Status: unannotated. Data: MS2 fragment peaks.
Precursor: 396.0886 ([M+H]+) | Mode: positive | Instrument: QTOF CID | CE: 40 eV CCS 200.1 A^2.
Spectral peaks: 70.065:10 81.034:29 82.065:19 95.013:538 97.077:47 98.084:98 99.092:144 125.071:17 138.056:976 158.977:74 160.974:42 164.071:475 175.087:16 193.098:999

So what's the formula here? C18H19Cl2N3O3
Substructures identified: amide, tertiary amine, benzene ring, piperazine, furan, aryl chloride
Propose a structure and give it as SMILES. O=C(CN1CCN(C(=O)c2ccco2)CC1)NCc1ccc(Cl)cc1Cl
